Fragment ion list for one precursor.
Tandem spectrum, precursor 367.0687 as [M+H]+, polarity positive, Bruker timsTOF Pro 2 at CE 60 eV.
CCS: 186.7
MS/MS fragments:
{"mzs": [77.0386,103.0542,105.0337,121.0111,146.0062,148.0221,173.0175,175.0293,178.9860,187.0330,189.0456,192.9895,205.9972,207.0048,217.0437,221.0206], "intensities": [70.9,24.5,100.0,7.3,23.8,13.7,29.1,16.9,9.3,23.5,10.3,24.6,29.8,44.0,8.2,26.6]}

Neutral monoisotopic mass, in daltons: 366.0609. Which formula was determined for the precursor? C18H15N4OS2+. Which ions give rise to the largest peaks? 207.0048 C9H7N2S2+; 205.9972 C9H6N2S2+; 77.0386 C6H5+. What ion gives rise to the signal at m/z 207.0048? C9H7N2S2+. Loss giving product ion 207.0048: C9H8N2O. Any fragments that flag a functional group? 77.0386 = phenyl. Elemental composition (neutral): C18H14N4OS2. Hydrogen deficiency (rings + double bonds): 14. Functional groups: thioether; benzene ring; thiophene; pyrimidine. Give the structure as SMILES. c12c(sc3ncnc(SCc4nnc(-c5ccccc5)o4)c13)CCC2.
